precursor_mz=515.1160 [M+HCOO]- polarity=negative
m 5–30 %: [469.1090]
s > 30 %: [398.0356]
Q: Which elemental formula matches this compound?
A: C20H23BrN8O
Q: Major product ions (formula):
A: 469.1090 C20H22BrN8O-, 398.0356 C16H13BrN7O-
Q: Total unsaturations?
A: 13
Q: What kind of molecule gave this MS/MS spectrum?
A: N-phenylureas
Q: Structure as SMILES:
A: O=C(Nc1cccc(Nc2ncc(Br)c(NCCc3cnc[nH]3)n2)c1)N1CCCC1
Q: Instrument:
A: Orbitrap ID-X
Q: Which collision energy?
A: NCE 20
